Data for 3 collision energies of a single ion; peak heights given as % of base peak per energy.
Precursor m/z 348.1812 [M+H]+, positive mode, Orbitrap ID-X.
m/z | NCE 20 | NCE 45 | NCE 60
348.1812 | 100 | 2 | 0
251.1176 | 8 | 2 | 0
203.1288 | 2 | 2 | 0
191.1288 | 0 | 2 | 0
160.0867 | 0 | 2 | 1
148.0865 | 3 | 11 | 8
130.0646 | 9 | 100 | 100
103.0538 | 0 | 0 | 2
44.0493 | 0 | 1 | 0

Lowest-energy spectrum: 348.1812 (C20H22N5O+) on top. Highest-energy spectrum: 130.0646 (C9H8N+) on top.
Fragments: 148.0865 C8H10N3+; 130.0646 C9H8N+
Formula: C20H21N5O
Smiles: Cc1cc2ncc(CCCNC(=O)Cn3ccc4ccccc43)cn2n1
